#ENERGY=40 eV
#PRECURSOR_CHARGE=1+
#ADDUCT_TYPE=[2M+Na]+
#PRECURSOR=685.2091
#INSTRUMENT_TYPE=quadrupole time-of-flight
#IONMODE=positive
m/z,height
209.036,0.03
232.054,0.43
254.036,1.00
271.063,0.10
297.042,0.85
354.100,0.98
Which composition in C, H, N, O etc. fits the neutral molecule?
C15H17N5O2S
Molecular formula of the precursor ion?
C30H34N10NaO4S2+
For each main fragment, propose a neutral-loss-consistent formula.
297.042 C12H10N4NaO2S+, 254.036 C11H9N3NaOS+, 232.054 C11H10N3OS+
Functional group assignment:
amide, imide, urea, thioether, benzene ring
What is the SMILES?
CC(Sc1nncn1-c1ccccc1)C(=O)NC(=O)NC1CC1
